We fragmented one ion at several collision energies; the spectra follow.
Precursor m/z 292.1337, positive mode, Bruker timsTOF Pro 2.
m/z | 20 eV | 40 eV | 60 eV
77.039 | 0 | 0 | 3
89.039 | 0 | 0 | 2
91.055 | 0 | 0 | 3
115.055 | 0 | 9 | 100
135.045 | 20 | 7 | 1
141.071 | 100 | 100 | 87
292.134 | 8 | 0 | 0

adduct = [M+H]+
fragments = 141.071 C11H9+, 135.045 C8H7O2+
formula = C19H17NO2
smiles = c1(CNC(=O)c2ccc(C)c(O)c2)ccc2ccccc2c1
